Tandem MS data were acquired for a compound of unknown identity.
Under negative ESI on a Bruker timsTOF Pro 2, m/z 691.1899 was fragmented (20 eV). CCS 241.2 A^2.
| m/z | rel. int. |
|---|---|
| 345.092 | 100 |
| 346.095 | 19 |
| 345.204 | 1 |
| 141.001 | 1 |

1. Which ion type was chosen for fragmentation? [2M-H]-
2. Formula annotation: C17H18N2O4S
3. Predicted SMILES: O=C(Nc1ccccc1O)C1CCCN1S(=O)(=O)c1ccccc1
